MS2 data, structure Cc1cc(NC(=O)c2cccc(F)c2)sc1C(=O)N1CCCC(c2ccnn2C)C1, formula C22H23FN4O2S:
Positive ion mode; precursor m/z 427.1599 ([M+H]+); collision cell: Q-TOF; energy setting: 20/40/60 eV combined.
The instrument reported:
Dominant	427.161 [C22H24FN4O2S+]; 262.034 [C13H9FNO2S+]; 123.025 [C7H4FO+]
Intermediate	264.031; 192.113 [C10H14N3O+]; 166.134 [C9H16N3+]; 95.029 [C6H4F+]
Minor	141.001; 95.061 [C5H7N2+]
Collision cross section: 197.6
